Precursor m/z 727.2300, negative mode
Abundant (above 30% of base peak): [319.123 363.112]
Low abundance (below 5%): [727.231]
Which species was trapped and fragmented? [2M-H]-
Uncharged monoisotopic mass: 364.1190
What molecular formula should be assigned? C18H21ClN2O4
Fragment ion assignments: 363.112 C18H20ClN2O4-
Which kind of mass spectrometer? Bruker timsTOF Pro 2
Collision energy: 20 eV
CCS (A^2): 258.4
